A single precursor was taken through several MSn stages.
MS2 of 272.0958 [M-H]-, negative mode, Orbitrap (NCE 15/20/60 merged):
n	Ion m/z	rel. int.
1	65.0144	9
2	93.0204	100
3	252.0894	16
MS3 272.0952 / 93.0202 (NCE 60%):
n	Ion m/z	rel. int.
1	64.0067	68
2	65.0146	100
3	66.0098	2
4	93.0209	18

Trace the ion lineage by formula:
C13H11FN5O-, minus C10H10FNO gives C3HN4-
Q: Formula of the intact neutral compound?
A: C13H12FN5O
Q: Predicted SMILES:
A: CN(Cc1ccccc1F)C(=O)Cn1cnc(C#N)n1
